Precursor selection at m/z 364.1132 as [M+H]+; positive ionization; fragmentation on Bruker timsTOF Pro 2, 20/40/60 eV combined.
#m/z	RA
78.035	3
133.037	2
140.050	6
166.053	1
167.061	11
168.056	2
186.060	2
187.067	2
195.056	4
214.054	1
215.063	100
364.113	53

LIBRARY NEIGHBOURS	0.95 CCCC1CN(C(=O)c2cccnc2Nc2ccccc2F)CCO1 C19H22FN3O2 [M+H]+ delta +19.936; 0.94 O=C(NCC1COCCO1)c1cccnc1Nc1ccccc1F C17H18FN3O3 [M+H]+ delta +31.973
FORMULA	C17H18FN3O3S
SMILES	O=C(NCC1CCS(=O)(=O)C1)c1cccnc1Nc1ccccc1F
